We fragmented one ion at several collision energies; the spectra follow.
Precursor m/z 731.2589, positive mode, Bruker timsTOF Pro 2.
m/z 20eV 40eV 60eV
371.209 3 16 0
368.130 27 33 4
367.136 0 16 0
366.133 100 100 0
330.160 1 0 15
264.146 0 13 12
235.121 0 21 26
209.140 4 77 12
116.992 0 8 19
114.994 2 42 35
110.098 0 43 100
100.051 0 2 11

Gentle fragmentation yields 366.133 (C16H21ClN5O3+) as the main ion, while stronger fragmentation makes 110.098 (C7H12N+) the main ion.
{"adduct": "[2M+H]+", "fragments": "366.133 C16H21ClN5O3+, 264.146 C12H18N5O2+, 209.140 C10H17N4O+, 114.994 C5H4ClO+, 110.098 C7H12N+, 100.051 C3H6N3O+", "formula": "C16H20ClN5O3", "smiles": "Cn1c(C2C(C3CC3)CCN2C(=O)NCc2ccc(Cl)o2)n[nH]c1=O"}
